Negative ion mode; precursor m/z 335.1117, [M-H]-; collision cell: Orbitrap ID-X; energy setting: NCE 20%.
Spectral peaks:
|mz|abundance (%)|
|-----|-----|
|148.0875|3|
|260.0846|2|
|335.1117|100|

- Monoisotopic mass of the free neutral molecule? 336.1191
- Possible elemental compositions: C14H20N6S2 (-0.3 ppm), C19H14F2N4 (+1.0 ppm), C18H21FO3S (-1.7 ppm), C9H12F4N10 (+2.2 ppm), C10H23ClF2N4O2S (-2.5 ppm); 34 CHNOPSFCl formulas within 5 ppm
- Predicted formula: C14H20N6S2
- RDBE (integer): 8
- Report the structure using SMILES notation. CC(C)Cc1cc(-c2nn3c(CSC(C)C)nnc3s2)n[nH]1
